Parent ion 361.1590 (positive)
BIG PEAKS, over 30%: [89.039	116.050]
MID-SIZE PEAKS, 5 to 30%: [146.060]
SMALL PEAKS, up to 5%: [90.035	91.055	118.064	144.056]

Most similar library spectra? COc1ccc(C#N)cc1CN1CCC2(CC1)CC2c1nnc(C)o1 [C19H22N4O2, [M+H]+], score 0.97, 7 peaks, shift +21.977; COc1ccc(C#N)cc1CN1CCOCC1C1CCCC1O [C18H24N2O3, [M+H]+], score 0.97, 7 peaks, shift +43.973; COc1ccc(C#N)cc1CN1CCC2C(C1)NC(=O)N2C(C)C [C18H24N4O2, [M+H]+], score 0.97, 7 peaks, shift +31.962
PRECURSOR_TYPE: [M+H]+
Which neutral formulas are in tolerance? C16H22F6O2 (-1.9 ppm), C13H23F3N2O6 (+2.5 ppm), C19H24N2O3S (+2.7 ppm), C13H25N6O2PS (+5.5 ppm); 86 CHNOPSFCl formulas within 10 ppm
Identify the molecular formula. C19H24N2O3S
What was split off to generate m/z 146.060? C10H17NO2S
What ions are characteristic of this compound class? 91.055 = benzyl/tropylium
Which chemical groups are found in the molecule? methoxy; nitrile; sulfonamide; benzene ring
In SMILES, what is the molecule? c1(CN2C3CC4CCC3(CS2(=O)=O)C4(C)C)ccc(C#N)cc1OC
MS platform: Bruker timsTOF Pro 2
Energy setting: 60 eV
CCS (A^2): 181.6
